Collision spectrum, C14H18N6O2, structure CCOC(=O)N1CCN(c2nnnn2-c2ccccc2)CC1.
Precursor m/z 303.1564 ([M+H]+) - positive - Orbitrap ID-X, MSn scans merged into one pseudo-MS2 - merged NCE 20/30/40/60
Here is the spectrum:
• (303.157,12)
• (260.140,11)
• (229.108,40)
• (203.129,100)
• (160.087,45)
• (119.060,16)
• (70.065,17)
• (65.038,18)
